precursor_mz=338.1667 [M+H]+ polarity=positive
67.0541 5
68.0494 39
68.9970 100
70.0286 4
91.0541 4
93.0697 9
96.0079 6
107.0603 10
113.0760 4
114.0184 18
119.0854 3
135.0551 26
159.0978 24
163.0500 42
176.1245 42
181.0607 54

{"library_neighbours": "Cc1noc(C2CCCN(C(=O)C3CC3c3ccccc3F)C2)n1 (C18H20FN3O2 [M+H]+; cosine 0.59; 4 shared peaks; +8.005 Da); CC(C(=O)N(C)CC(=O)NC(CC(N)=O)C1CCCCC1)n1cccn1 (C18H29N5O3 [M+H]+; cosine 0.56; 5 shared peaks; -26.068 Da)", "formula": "C17H21F2N3O2", "precursor_ion": "C17H22F2N3O2+", "fragments": "176.1245 C9H16F2N+; 163.0500 C8H7N2O2+; 159.0978 C9H13F2+; 135.0551 C7H7N2O+; 107.0603 C6H7N2+; 93.0697 C7H9+; 68.0494 C4H6N+; 67.0541 C5H7+", "groups": "amide, piperidine, pyrrolidine, pyrimidine", "smiles": "C12CCC(CC(CC(F)F)C1)N2C(=O)c1cnc(C2CC2)[nH]c1=O", "instrument": "Orbitrap ID-X", "collision_energy": "NCE 60%"}
